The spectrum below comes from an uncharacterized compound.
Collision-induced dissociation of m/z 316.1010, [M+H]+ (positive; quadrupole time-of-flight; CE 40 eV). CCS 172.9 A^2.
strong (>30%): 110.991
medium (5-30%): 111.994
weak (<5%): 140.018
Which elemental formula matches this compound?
C17H17NO3S
Proposed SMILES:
C1CC(C(=O)O)(c2ccccc2)CCN1C(=O)c1cccs1
